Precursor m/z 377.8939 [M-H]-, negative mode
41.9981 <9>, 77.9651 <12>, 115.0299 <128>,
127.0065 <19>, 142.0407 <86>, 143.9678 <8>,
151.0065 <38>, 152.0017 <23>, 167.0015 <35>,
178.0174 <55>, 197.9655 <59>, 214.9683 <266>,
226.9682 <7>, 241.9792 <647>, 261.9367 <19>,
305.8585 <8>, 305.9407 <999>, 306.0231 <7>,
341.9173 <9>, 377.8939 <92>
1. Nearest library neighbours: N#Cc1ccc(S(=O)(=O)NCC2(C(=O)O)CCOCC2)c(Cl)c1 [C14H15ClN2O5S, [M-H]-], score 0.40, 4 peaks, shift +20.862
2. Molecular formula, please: C8H8Cl3N3O4S2
3. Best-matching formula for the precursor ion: C8H7Cl3N3O4S2-
4. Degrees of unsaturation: 5
5. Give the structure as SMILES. NS(=O)(=O)c1cc2c(cc1Cl)NC(C(Cl)Cl)NS2(=O)=O
6. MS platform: Orbitrap ID-X
7. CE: stepped or merged NCE 15/20/60
